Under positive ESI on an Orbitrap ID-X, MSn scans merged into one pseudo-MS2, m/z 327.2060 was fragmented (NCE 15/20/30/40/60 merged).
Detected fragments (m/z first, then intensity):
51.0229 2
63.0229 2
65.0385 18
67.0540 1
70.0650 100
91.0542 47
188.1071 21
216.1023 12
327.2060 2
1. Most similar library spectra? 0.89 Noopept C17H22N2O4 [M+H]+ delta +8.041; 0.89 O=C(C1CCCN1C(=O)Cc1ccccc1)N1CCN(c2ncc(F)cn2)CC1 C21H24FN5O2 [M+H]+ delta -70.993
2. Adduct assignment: [M+H]+
3. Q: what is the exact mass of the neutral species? 326.1994
4. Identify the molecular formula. C20H26N2O2
5. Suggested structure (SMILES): O=C(NCC1(C2CC2)CC1)C1CCCN1C(=O)Cc1ccccc1
